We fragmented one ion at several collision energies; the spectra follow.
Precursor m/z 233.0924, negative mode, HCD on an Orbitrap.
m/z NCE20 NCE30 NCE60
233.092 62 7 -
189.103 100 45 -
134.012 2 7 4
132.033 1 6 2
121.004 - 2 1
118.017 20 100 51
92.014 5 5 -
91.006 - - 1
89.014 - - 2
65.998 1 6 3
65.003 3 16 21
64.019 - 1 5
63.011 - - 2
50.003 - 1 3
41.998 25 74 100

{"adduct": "[M-H]-", "formula": "C12H14N2O3", "smiles": "CC(C)(C)Cc1noc2ncc(C(=O)O)cc12"}
